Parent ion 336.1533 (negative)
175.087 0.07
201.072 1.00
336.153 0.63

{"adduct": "[M-H]-", "candidate_formulas": "C12H27N5O2S2 (-0.1 ppm), C8H23F3N7O2P (+0.8 ppm), C10H21F2N9S (-0.9 ppm), C17H21F2N3O2 (+1.2 ppm); 38 CHNOPSFCl formulas within 10 ppm", "formula": "C17H21F2N3O2", "rdbe": "8", "smiles": "c1cc(CNc2nnc(C3CCC(F)(F)CC3)o2)ccc1COC", "instrument": "Bruker timsTOF Pro 2", "collision_energy": "20 eV", "ccs": "190.4"}
